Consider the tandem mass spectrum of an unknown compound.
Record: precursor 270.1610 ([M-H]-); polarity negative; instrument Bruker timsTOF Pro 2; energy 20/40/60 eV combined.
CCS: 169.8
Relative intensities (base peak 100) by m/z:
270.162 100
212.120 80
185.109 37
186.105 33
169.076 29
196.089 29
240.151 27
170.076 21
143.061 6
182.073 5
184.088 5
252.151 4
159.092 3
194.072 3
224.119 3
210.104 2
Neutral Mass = 271.1685
Precursor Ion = C16H20N3O-
Fragments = 212.120 C13H14N3-, 186.105 C11H12N3-, 185.109 C12H13N2-
Formula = C16H21N3O
Rdbe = 8
Smiles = CC(C)c1ccc2ncnc(NC3CC(CO)C3)c2c1
